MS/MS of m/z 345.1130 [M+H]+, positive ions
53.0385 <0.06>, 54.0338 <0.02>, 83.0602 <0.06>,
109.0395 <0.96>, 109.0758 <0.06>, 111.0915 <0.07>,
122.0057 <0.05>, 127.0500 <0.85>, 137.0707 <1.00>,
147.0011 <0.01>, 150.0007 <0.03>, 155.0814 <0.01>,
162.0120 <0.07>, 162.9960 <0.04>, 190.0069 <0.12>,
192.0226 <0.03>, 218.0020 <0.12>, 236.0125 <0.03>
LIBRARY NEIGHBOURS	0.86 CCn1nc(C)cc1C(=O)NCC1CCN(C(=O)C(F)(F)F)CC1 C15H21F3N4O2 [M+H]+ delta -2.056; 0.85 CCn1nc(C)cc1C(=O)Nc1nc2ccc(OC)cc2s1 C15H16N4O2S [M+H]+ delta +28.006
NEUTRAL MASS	344.1055
FORMULA	C15H16N6O2S
SMILES	CCn1nc(C)cc1C(=O)Nc1nc(-c2c[nH]c(C(N)=O)c2)cs1
NAME	N-[4-(5-carbamoyl-1H-pyrrol-3-yl)-1,3-thiazol-2-yl]-1-ethyl-3-methyl-1H-pyrazole-5-carboxamide
INSTRUMENT	Orbitrap ID-X
COLLISION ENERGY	NCE 60
